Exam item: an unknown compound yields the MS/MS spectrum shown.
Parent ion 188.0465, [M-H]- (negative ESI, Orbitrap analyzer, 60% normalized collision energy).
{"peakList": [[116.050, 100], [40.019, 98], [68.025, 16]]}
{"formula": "C9H7N3O2", "smiles": "O=C(O)c1ccccc1-n1ccnn1", "name": "2-(1H-1,2,3-TRIAZOL-1-YL)BENZOIC ACID"}
